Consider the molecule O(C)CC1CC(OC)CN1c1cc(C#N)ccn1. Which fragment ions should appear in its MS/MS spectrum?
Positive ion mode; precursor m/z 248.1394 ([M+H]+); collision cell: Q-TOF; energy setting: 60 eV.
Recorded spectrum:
moz <- c(103.0293, 144.0559, 76.0183, 132.0559, 142.0531, 80.0499, 105.0448, 169.0634)
ab <- c(100, 89, 23, 18, 18, 9, 7, 6)
assignment <- c("C6H3N2+", "C8H6N3+", "C5H2N+", "C7H6N3+", "C9H6N2+", "C5H6N+", "C6H5N2+", NA)
CCS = 156.5
